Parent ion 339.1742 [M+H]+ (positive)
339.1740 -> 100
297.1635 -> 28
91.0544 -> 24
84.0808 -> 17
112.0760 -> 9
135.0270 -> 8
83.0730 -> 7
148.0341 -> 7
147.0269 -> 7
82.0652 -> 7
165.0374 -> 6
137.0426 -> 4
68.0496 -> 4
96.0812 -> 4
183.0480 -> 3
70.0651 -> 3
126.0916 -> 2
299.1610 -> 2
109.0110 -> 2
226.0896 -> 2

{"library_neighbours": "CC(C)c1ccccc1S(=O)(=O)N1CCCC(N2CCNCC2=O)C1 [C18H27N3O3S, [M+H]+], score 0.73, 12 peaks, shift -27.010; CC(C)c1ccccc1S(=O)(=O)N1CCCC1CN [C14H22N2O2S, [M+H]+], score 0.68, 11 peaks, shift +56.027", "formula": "C17H26N2O3S", "fragments": "297.1635 C15H25N2O2S+; 165.0374 C9H9OS+; 135.0270 C8H7S+; 112.0760 C6H10NO+; 91.0544 C7H7+; 84.0808 C5H10N+; 83.0730 C5H9N+; 82.0652 C5H8N+", "neutral_losses": "C2H2O (ketene) to 297.1635", "diagnostic_ions": "91.0544 = benzyl/tropylium", "groups": "amide; sulfonamide; benzene ring; pyrrolidine", "smiles": "CC(=O)N1CCC(CN(C)S(=O)(=O)c2ccccc2C(C)C)C1", "name": "N-[(1-acetylpyrrolidin-3-yl)methyl]-N-methyl-2-(propan-2-yl)benzene-1-sulfonamide", "instrument": "Bruker timsTOF Pro 2", "collision_energy": "stepped 20/40/60 eV", "ccs": "175.0"}
